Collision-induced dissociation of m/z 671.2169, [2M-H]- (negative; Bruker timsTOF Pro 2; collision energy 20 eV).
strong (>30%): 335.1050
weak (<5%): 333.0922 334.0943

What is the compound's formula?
C14H19F3N2O2S
Which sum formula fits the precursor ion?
C28H37F6N4O4S2-
